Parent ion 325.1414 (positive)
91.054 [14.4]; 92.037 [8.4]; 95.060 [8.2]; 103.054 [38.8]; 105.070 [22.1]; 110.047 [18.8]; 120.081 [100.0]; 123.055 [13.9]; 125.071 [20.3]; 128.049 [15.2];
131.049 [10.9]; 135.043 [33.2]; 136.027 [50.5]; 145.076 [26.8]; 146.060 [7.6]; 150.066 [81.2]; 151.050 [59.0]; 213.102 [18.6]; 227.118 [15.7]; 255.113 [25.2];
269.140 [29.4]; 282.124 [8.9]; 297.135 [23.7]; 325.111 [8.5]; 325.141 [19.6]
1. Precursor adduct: [M+H]+
2. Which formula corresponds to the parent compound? C16H16N6O2
3. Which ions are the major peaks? 255.113 C15H15N2O2+, 151.050 C7H7N2O2+, 136.027 C6H4N2O2+, 120.081 C8H10N+, 103.054 C8H7+
4. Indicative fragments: 91.054 = benzyl/tropylium
5. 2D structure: COc1ncccc1NC(=O)C(Cc1ccccc1)n1cnnn1
6. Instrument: Orbitrap ID-X
7. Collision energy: stepped or merged NCE 15/20/60
